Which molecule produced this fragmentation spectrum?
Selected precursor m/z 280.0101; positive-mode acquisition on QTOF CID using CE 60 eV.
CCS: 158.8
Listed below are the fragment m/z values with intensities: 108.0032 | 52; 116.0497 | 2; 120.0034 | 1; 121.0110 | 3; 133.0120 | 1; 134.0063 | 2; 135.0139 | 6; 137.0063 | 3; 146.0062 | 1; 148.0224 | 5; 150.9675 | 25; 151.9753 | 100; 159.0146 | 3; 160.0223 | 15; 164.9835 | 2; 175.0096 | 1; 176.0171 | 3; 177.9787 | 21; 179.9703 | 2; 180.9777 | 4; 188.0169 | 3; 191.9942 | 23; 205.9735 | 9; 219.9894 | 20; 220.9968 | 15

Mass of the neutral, [M+H]+ basis: 280.0101 - 1.0073 = 279.0028 Da
Candidates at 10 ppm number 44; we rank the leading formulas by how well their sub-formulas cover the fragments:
C12H9NO3S2 +1.6 ppm, 96%
C5H15ClN3O2PS2 -1.3 ppm, 86%
C5H9F3N3O3PS -9.4 ppm, 83%
In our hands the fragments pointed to C12H9NO3S2: +1.6 ppm, RDBE 9.
Assigned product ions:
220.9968 C10H7NOS2+, loss of C2H3O2
219.9894 C10H6NOS2+, loss of acetic acid (C2H4O2)
205.9735 C9H4NOS2+, loss of C3H6O2 (methyl acetate or propionic acid)
191.9942 C9H6NS2+, loss of C3H4O3
177.9787 C8H4NS2+, loss of C4H6O3
The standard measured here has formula C12H9NO3S2 and structure Cc1nc2c(cc(OCC(=O)O)c3ccsc32)s1.
